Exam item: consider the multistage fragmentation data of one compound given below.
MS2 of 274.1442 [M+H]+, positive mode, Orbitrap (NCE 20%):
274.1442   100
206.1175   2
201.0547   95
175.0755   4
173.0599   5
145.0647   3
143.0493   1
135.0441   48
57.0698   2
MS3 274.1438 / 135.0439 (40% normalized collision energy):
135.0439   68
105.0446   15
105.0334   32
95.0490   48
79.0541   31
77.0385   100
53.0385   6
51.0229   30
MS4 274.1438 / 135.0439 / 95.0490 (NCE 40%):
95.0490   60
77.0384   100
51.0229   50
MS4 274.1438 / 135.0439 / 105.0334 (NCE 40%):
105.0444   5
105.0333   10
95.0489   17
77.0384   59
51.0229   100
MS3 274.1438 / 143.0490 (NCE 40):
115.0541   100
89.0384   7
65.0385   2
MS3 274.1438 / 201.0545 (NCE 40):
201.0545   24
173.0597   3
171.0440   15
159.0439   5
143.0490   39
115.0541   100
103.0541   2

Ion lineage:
C16H20NO3+, minus C8H13NO gives C8H7O2+, minus C2O gives C6H7O+
C16H20NO3+, minus C8H13NO gives C8H7O2+, minus CH2O gives C7H5O+
C16H20NO3+, minus C6H13NO2 gives C10H7O+
C16H20NO3+, minus C4H11N gives C12H9O3+
formula: C16H19NO3
np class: Shikimates and Phenylpropanoids; Phenylpropanoids (C6-C3)
smiles: CC(C)CNC(=O)C=CC=Cc1ccc2c(c1)OCO2
name: Piperlonguminine
main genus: Piper
